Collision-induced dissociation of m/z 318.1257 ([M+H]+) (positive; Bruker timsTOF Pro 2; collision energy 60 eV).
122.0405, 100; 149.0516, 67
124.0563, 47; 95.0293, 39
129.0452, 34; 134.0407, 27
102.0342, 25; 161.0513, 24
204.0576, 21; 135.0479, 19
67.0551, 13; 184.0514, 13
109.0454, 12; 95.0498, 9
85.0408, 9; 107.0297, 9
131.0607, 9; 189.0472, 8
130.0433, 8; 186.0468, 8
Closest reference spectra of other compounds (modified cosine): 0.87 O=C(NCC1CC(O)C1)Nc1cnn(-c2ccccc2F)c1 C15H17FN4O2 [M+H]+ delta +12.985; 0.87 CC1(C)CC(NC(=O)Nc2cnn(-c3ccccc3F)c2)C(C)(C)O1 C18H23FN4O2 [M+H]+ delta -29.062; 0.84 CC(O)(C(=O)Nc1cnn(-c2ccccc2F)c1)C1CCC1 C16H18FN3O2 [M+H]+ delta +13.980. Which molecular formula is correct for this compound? C16H16FN3O3. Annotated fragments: 204.0576 C10H7FN3O+; 161.0513 C9H6FN2+; 109.0454 C7H6F+; 95.0293 C6H4F+; 67.0551 C5H7+. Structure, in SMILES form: O=C(O)C1(C(=O)Nc2cnn(-c3ccccc3F)c2)CCCC1.
